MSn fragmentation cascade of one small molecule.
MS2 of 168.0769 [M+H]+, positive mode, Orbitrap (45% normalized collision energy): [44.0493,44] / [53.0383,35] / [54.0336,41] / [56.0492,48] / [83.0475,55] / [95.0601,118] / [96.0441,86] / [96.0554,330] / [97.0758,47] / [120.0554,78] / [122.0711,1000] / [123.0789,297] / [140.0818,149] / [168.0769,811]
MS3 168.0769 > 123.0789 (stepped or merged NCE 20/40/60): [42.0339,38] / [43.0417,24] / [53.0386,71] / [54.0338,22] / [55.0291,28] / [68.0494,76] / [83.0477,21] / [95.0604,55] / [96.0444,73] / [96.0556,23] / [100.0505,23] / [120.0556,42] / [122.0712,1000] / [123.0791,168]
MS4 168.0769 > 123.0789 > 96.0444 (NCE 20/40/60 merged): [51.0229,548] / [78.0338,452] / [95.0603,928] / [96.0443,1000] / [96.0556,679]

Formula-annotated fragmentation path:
C7H10N3O2+ -(CHO2)-> C6H9N3+
Molecular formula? C7H9N3O2. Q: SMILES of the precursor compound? O=C(O)C1CCCc2ncnn21.
